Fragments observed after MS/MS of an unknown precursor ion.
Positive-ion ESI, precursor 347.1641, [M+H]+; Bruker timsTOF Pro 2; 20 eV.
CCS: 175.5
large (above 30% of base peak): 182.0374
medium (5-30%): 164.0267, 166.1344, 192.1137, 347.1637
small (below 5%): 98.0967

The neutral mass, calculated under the [M+H]+ assumption, is 347.1641 - 1.0073 = 346.1568 Da.
Mass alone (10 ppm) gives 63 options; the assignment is C18H23ClN4O, error +2.3 ppm, RDBE 9.
Sub-formulas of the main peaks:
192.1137 C10H14N3O+, loss of C8H10ClN
182.0374 C9H9ClNO+, loss of C9H15N3
166.1344 C9H16N3+, loss of C9H8ClNO
164.0267 C9H7ClN+, loss of C9H17N3O
Matched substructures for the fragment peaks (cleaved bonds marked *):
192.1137 *C(=O)N1CCC(Cn2cccn2)CC1
182.0374 *C(=O)c1cc(Cl)ccc1NCC
166.1344 *N1CCC(Cn2cccn2)CC1
With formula C18H23ClN4O, the structure that explains the spectrum is N(CC)c1ccc(Cl)cc1C(=O)N1CCC(Cn2cccn2)CC1.
